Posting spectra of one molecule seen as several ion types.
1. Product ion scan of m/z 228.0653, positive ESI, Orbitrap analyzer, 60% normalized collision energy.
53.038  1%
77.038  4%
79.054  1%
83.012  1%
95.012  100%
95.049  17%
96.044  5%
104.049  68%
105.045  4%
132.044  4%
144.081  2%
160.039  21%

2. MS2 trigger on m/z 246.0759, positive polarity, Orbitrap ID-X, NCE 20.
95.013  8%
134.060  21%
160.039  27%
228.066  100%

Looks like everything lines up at 245.0686 from 228.0653 as [M+H-H2O]+; 245.0686 from 246.0759 as [M+H]+ neutral.
1. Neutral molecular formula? C13H11NO4
2. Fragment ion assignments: from the [M+H-H2O]+ precursor, 160.039 C9H6NO2+, 132.044 C8H6NO+, 104.049 C7H6N+, 95.049 C6H7O+, 95.012 C5H3O2+
3. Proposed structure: Cc1cccc(C(=O)O)c1NC(=O)c1ccco1
